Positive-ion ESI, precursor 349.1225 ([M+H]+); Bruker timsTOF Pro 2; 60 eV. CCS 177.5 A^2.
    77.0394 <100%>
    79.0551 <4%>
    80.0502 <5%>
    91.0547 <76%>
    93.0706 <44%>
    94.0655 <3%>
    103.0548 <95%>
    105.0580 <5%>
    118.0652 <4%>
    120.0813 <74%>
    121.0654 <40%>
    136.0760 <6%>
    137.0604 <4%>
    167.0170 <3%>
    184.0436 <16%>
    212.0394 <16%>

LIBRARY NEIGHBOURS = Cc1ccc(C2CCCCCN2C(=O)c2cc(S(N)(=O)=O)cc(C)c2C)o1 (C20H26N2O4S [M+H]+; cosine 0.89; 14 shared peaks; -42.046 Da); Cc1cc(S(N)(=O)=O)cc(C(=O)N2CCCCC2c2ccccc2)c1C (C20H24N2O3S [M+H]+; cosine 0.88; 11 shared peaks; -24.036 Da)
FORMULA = C17H20N2O4S
FRAGMENTS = 103.0548 C8H7+; 91.0547 C7H7+; 77.0394 C6H5+
SMILES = C1CCC(c2ccco2)N1C(=O)c1cc(S(N)(=O)=O)cc(C)c1C
